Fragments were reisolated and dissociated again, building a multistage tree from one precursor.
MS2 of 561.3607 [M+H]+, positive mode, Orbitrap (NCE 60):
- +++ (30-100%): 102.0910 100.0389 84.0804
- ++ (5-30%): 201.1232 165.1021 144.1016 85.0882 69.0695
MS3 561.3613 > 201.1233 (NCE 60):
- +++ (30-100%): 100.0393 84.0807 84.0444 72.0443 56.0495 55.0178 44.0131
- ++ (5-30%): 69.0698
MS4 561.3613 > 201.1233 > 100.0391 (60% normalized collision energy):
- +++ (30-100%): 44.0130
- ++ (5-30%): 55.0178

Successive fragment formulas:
C25H49N6O8+ -(C16H32N4O5)-> C9H17N2O3+ -(C5H11NO)-> C4H6NO2+
1. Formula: C25H48N6O8
2. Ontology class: Carboxylic acids and derivatives / Carboxylic acid derivatives
3. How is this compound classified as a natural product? Fatty acids > Fatty amides
4. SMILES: CC(=O)N(O)CCCCCNC(=O)CCC(=O)N(O)CCCCCNC(=O)CCC(=O)N(O)CCCCCN
5. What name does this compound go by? deferoxamine
6. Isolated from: Streptomyces coelicolor, Streptomyces albidoflavus, Streptomyces pilosus and 10 more
